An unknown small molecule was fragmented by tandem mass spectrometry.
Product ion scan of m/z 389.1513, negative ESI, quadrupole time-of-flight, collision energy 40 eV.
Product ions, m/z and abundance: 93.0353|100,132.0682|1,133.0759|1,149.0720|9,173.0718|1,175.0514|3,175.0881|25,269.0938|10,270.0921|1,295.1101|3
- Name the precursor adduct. [M-H]-
- Theoretical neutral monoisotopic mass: 390.1580
- Which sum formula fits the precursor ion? C23H21N2O4-
- Annotated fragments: 269.0938 C15H13N2O3-; 149.0720 C8H9N2O-; 93.0353 C6H5O-
- Deduce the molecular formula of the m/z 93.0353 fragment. C6H5O-
- Neutral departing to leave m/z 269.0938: C8H8O
- Which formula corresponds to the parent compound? C23H22N2O4
- Number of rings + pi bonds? 14
- Identify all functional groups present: amide; benzene ring
- Connectivity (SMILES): CC(=O)Nc1ccc(NC(=O)c2ccccc2OCCOc2ccccc2)cc1
